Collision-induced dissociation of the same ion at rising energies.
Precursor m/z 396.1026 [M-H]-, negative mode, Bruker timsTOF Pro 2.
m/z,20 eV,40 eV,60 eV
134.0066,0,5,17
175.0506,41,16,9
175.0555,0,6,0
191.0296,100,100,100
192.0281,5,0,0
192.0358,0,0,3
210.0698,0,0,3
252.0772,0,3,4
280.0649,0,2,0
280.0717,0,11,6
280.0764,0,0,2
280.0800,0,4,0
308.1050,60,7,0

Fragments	191.0296 C9H7N2OS-
Formula	C20H19N3O4S
Smiles	CC(Sc1nc2ccccc2c(=O)n1C)C(=O)Nc1ccc2c(c1)OCCO2
Name	N-(2,3-dihydro-1,4-benzodioxin-6-yl)-2-[(3-methyl-4-oxo-3,4-dihydroquinazolin-2-yl)sulfanyl]propanamide
